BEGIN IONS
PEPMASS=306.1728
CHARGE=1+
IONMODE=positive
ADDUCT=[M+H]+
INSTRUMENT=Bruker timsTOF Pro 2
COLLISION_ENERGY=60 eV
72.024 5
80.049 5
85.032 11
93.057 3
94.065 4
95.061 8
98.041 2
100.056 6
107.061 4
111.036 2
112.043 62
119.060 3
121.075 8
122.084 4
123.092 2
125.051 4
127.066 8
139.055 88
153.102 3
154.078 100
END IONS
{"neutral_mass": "305.1652", "precursor_ion": "C15H21FN5O+", "fragments": "154.078 C7H9FN3+, 112.043 C5H5FN2+, 95.061 C5H7N2+", "formula": "C15H20FN5O", "rdbe": "8", "groups": "pyrazole, pyrimidine, aryl fluoride", "smiles": "CCc1ncnc(NCC2CCOC2c2cnn(C)c2)c1F"}
